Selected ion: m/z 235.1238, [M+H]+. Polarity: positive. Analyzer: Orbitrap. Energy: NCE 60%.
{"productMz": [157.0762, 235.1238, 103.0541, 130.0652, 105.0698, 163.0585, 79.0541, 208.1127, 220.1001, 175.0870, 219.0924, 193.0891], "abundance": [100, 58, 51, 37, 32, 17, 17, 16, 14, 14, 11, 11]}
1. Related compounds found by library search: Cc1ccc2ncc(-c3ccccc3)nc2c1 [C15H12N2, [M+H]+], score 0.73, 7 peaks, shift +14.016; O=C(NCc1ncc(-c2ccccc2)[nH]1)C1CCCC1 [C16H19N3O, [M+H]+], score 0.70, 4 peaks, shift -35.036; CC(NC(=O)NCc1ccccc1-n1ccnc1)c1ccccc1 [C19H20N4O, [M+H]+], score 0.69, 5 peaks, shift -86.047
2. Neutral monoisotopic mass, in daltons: 234.1157
3. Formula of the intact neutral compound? C16H14N2
4. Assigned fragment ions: 220.1001 C15H12N2+; 219.0924 C15H11N2+; 157.0762 C10H9N2+; 79.0541 C6H7+
5. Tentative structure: Cc1cc2ncc(-c3ccccc3)nc2cc1C
6. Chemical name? 6,7-Dimethyl-2-phenylquinoxaline
